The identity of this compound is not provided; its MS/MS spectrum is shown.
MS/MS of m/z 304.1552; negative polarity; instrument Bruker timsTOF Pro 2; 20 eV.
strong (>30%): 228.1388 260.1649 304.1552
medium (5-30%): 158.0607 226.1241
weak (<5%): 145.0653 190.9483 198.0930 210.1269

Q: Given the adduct [M-H]-, what is the neutral mass? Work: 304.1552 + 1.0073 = 305.1625 Da.
formula_candidates=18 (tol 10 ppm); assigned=C17H23NO4; error=-0.8 ppm; rdbe=7
The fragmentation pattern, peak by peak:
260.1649 C16H22NO2-, loss of carbon dioxide (CO2)
228.1388 C15H18NO-, loss of C2H4O3
226.1241 C15H16NO-, loss of C2H6O3
158.0607 C10H8NO-, loss of C7H14O3
Structure: CCc1ccccc1C(=O)N1CCCC(COC)(C(=O)O)C1 (C17H23NO4).
